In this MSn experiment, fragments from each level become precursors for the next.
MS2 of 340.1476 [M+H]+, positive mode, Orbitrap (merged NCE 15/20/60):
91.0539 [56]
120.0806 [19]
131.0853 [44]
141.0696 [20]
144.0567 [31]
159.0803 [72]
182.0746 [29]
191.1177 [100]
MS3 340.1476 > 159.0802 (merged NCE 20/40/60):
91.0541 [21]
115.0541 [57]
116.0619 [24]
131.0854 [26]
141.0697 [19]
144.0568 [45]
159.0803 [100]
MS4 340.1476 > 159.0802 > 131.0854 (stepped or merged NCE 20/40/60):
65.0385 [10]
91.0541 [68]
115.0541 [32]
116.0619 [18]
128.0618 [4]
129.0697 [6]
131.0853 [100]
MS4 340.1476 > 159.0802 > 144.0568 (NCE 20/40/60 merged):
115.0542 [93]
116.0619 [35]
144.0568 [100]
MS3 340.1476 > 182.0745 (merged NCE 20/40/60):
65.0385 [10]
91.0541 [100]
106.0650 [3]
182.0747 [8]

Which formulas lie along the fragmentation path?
C19H22N3OS+ -(C8H11N3S)-> C11H11O+ -(CO)-> C10H11+
C19H22N3OS+ -(C8H11N3S)-> C11H11O+ -(CH3)-> C10H8O+
C19H22N3OS+ -(C11H10O)-> C8H12N3S+
FORMULA: C19H21N3OS
SMILES: Cc1ccc(C2CC2C(=O)NNC(=S)NCc2ccccc2)cc1
